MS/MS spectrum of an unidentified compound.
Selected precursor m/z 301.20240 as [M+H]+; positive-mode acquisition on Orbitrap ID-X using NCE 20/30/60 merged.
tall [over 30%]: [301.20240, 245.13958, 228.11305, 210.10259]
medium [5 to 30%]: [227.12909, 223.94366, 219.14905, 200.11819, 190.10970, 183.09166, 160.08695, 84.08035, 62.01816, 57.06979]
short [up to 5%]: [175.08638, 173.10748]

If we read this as [M+H]+, the neutral should be 301.20240 - 1.0073 = 300.1951 Da.
Only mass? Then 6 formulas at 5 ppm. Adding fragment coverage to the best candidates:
C17H24N4O +0.4 ppm, 79%
C9H26ClFN8 -0.6 ppm, 51%
C17H32S2 +1.9 ppm, 25%
C14H25FN4O2 -3.4 ppm, 6%
C12H24F4N4 +4.7 ppm, 25%
We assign C17H24N4O, which fits the MS/MS peaks best (+0.4 ppm; RDBE = 8).
Can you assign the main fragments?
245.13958 C13H17N4O+, loss of butene (C4H8)
228.11305 C13H14N3O+, loss of C4H11N
210.10259 C13H12N3+, loss of C4H13NO
200.11819 C12H14N3+, loss of C5H11NO
183.09166 C12H11N2+, loss of C5H14N2O
84.08035 C5H10N+, loss of C12H15N3O
57.06979 C4H9+, loss of C13H16N4O; butyl cation
Each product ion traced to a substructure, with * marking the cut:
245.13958 *NC(=O)C1CCN(c2nc(C)cc(C)c2C#N)C1
228.11305 *C(=O)C1CCN(c2nc(C)cc(C)c2C#N)C1
200.11819 *C1CCN(c2nc(C)cc(C)c2C#N)C1
57.06979 *C(C)(C)C
Formula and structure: C17H24N4O; Cc1cc(C)c(C#N)c(N2CCC(C(=O)NC(C)(C)C)C2)n1
